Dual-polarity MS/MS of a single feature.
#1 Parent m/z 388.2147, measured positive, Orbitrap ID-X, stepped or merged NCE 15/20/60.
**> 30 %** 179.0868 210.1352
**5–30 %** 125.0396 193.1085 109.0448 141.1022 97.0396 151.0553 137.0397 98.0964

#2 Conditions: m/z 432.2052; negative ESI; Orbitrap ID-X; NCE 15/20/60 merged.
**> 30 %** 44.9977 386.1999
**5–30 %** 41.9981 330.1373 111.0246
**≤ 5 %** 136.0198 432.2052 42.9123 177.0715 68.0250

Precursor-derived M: 387.2074 from 388.2147 as [M+H]+, 387.2070 from 432.2052 as [M+HCOO]-.
Formula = C20H26FN5O2
Fragments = from the [M+HCOO]- precursor, 386.1999 C20H25FN5O2-, 330.1373 C16H17FN5O2-, 111.0246 C6H4FO-, 41.9981 CNO-
Smiles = CC1(C)CC(NC(=O)N2CCC(Cn3ccnn3)CC2)c2ccc(F)cc2O1
